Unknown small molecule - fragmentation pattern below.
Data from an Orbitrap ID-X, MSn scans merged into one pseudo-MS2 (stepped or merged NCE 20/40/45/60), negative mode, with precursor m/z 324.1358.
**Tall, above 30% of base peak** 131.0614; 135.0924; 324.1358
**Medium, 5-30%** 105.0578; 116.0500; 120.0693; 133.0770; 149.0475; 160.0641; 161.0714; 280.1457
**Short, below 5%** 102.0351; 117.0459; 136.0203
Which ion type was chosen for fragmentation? [M-H]-. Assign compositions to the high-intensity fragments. 280.1457 C17H18N3O-; 161.0714 C9H9N2O-; 135.0924 C8H11N2-; 131.0614 C8H7N2-; 120.0693 C7H8N2-. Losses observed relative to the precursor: CO2 (carbon dioxide) to 280.1457. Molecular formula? C18H19N3O3. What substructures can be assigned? carboxylic acid, aniline nitrogen, benzene ring, imidazole. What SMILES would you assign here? Cc1ccc(C(=O)O)cc1NCc1ccc2c(c1)n(C)c(=O)n2C.
